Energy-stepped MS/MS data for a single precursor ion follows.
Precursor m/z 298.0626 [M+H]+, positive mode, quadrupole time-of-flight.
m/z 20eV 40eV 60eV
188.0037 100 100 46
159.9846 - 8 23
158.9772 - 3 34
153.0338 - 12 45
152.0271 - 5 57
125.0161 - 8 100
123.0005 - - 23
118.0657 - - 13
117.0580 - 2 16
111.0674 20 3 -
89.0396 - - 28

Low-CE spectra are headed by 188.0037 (C8H8Cl2N+); high-CE spectra are headed by 125.0161 (C7H6Cl+).
Annotate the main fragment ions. 188.0037 C8H8Cl2N+; 159.9846 C7H6Cl2+; 158.9772 C7H5Cl2+; 153.0338 C8H8ClN+; 152.0271 C8H7ClN+; 125.0161 C7H6Cl+; 123.0005 C7H4Cl+; 118.0657 C8H8N+. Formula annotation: C12H13Cl2N5. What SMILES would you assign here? Cc1c(Cl)cc(NCc2nnnn2C2CC2)cc1Cl.
